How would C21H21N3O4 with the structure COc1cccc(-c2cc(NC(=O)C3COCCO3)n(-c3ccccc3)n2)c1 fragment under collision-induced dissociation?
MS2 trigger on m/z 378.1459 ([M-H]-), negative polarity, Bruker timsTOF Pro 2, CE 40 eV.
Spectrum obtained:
141.045 3 C9H5N2-
233.072 5 C15H9N2O-
264.114 15 C16H14N3O-
276.078 100 C16H10N3O2-
334.119 3 C19H16N3O3-
363.123 17 C20H17N3O4-
378.145 47 C21H20N3O4-
